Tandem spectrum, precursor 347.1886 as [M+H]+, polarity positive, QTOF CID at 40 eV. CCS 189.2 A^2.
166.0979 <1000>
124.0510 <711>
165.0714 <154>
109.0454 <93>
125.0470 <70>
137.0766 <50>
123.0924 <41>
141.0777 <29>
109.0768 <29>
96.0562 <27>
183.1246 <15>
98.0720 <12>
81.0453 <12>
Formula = C18H23FN4O2
Fragments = 166.0979 C8H12N3O+; 165.0714 C10H10FO+; 137.0766 C9H10F+; 124.0510 C5H6N3O+; 109.0454 C7H6F+
Smiles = CC(C)c1nn(C)cc1NC(=O)NC1CCCOc2cc(F)ccc21
